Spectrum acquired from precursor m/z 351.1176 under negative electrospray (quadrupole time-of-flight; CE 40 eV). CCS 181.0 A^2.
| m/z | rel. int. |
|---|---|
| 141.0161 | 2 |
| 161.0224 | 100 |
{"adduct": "[M+HCOO]-", "candidate_formulas": "C13H17F3N2O3 (+0.9 ppm), C10H22Cl2F2N4 (+1.4 ppm), C11H14N8O3 (+1.7 ppm), C9H19N6O4P (-3.7 ppm), C13H20F2N2O2S (-6.4 ppm); 40 CHNOPSFCl formulas within 10 ppm", "formula": "C13H17F3N2O3", "fragments": "161.0224 C7H4F3O-", "name": "3-[(2R)-2-hydroxypropyl]-1-{2-[4-(trifluoromethyl)phenoxy]ethyl}urea", "smiles": "CC(O)CNC(=O)NCCOc1ccc(C(F)(F)F)cc1"}
